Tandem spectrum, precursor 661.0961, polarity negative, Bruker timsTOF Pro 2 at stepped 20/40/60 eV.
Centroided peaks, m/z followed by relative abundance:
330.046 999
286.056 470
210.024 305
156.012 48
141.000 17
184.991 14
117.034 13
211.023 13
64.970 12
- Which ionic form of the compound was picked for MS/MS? [2M-H]-
- Neutral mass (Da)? 331.0514
- Proposed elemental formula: C16H13NO5S
- Note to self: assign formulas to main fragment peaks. 210.024 C9H8NO3S-; 156.012 C6H6NO2S-
- Compound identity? 3-{[(1-benzofuran-2-yl)methyl]sulfamoyl}benzoic acid
- Canonical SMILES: O=C(O)c1cccc(S(=O)(=O)NCc2cc3ccccc3o2)c1
